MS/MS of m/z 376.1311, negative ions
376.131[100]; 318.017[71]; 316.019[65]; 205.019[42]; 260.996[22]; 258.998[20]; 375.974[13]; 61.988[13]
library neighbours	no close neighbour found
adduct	[M+Cl]-
neutral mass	341.1627
candidate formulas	C14H24N5O3P (+0.1 ppm), C20H23NO4 (-3.0 ppm), C18H22F3NO2 (+4.2 ppm); 21 CHNOPSFCl formulas within 5 ppm
formula	C20H23NO4
rdbe	10
smiles	c1ccc2c(c1)CC(O)(CNC(=O)c1cc(OC)cc(OC)c1)CC2
instrument	Orbitrap ID-X
collision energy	merged NCE 15/20/60
